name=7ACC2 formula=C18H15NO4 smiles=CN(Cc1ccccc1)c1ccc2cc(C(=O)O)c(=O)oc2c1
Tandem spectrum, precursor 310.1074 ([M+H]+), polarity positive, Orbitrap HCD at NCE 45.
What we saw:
big peaks (30-100%):
91.054
mid-size peaks (5-30%):
292.097
small peaks (0-5%):
218.045 310.108
